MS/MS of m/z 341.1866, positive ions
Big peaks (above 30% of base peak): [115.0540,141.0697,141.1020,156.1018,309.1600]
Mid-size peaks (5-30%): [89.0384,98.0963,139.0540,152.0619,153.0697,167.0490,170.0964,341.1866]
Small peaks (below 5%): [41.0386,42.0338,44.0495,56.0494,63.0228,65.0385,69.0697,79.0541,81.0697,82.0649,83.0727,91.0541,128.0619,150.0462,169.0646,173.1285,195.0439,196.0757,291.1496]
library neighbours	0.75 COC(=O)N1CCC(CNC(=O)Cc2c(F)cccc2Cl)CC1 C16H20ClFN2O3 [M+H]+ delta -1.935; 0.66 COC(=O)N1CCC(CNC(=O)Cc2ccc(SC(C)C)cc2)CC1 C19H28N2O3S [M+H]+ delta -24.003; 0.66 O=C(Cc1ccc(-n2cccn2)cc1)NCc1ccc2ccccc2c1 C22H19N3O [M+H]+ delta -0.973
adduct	[M+H]+
formula	C20H24N2O3
fragments	309.1600 C19H21N2O2+; 170.0964 C12H12N+; 156.1018 C8H14NO2+; 153.0697 C12H9+; 152.0619 C12H8+; 141.1020 C7H13N2O+; 141.0697 C11H9+; 98.0963 C6H12N+
neutral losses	CH4O (methanol) to 309.1600
smiles	COC(=O)N1CCC(CNC(=O)Cc2cccc3ccccc23)CC1
instrument	Orbitrap ID-X, MSn scans merged into one pseudo-MS2
collision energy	NCE 20/30/40/60 merged
